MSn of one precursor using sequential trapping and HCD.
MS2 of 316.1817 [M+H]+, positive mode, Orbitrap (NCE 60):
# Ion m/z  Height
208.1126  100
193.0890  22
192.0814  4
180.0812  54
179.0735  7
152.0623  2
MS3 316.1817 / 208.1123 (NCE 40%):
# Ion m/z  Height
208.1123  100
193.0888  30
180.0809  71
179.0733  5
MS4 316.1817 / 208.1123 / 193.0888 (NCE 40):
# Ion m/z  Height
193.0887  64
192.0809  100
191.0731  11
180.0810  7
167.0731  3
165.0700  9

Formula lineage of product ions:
C21H22N3+, minus C6H8N2 gives C15H14N+, minus CH3 gives C14H11N+
1. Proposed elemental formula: C21H21N3
2. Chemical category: Organoheterocyclic compounds > Indoles and derivatives > Carbazoles
3. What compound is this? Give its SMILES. c1(CNCc2ccccn2)ccc2c(c1)c1ccccc1n2CC
4. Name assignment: cmp-5
